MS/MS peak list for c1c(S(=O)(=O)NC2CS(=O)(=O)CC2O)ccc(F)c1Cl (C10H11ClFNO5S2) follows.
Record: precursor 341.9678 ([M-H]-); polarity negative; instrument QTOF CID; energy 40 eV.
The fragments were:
mass         Abund
-------------------------
78.986       127
93.002       118
128.991      465
192.954      999
207.965      980
233.980      344
259.996      227
263.992      95
